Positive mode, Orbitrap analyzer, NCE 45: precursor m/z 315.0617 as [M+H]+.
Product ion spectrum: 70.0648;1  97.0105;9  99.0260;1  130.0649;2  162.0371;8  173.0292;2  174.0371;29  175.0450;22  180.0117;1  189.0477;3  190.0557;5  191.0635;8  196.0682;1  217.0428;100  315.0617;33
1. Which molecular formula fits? C16H14N2OS2
2. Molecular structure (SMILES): O=C(Cc1ccsc1)NCc1ccnc(-c2cccs2)c1
